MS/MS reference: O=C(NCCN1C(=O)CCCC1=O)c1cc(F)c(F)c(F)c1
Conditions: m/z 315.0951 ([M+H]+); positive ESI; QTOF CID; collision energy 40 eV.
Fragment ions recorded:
159.0062 100 C7H2F3O+
140.0714 39
202.0482 25 C9H7F3NO+
131.0109 14 C6H2F3+
139.0873 13
112.0760 12 C6H10NO+
CCS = 166.8
